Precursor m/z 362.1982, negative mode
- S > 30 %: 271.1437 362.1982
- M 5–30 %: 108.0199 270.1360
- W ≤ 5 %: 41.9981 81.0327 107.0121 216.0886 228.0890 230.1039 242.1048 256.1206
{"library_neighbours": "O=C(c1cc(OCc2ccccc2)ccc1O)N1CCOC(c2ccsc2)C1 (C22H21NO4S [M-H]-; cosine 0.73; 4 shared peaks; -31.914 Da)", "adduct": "[M-H]-", "formula": "C21H25N5O", "diagnostic_ions": "41.9981 = cyanate", "rdbe": "12", "smiles": "Cn1cc(C(=O)Nc2cnn(Cc3ccccc3)c2)c(C2CCCCC2)n1", "instrument": "Orbitrap ID-X", "collision_energy": "NCE 20/45/60 merged"}
